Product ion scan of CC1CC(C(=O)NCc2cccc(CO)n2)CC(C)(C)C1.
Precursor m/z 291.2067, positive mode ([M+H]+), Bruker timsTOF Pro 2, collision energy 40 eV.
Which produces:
69.0700	100
83.0857	64
139.0874	56
121.0764	39
122.0605	36
79.0546	21
77.0385	17
125.1328	16
CCS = 177.5
